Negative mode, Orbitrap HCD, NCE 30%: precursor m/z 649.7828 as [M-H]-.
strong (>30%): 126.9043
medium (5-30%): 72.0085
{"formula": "C15H12I3NO4", "fragments": "72.0085 C2H2NO2-", "class": "Organic acids and derivatives > Carboxylic acids and derivatives > Amino acids, peptides, and analogues", "np_class": "Amino acids and Peptides; Small peptides; Aminoacids", "smiles": "NC(Cc1cc(I)c(Oc2ccc(O)c(I)c2)c(I)c1)C(=O)O", "name": "liothyronine", "reported_from": "Homo sapiens"}
